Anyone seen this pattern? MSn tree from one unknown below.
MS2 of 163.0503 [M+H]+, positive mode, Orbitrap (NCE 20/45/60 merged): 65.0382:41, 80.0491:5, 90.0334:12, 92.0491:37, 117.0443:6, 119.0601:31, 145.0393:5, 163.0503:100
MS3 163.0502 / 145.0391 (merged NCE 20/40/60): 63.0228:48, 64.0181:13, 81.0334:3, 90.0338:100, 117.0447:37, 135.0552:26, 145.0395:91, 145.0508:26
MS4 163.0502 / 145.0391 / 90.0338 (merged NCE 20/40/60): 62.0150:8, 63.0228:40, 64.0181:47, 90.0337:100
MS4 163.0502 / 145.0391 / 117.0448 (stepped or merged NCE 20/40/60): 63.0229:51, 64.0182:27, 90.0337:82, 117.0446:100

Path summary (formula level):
C8H7N2O2+, minus H2O gives C8H5N2O+, minus C2HNO gives C6H4N+
C8H7N2O2+, minus H2O gives C8H5N2O+, minus CO gives C7H5N2+
{"formula": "C8H6N2O2", "smiles": "O=C(O)c1ccc2cn[nH]c2c1", "name": "1H-Indazole-6-carboxylic acid"}
